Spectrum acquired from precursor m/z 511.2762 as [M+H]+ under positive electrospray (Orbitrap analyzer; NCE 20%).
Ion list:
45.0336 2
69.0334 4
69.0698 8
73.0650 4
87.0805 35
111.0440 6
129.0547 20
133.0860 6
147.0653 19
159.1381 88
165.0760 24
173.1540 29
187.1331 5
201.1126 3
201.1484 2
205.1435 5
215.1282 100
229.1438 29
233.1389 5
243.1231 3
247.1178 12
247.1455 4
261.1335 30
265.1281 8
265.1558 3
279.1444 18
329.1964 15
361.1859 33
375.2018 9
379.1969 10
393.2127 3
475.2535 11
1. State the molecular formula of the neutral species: C23H42O12
2. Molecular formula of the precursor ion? C23H43O12+
3. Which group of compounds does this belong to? Organic acids and derivatives > Peptidomimetics > Depsipeptides
4. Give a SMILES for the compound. CCC(C)C(O)C(=O)OC(C(=O)OC(C(=O)OCC(O)C(O)C(O)C(O)CO)C(C)CC)C(C)C
